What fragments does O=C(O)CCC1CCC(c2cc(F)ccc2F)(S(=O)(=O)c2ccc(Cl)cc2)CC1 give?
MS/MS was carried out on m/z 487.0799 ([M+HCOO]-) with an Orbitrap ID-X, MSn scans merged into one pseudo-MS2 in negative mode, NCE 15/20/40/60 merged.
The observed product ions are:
peak_mz                 relative abundance (%)
-----------------------------------------------
49.007                  2
49.010                  2
111.001                 16
113.021                 4
126.995                 2
174.962                 20
247.093                 3
265.104                 6
405.096                 6
441.073                 100
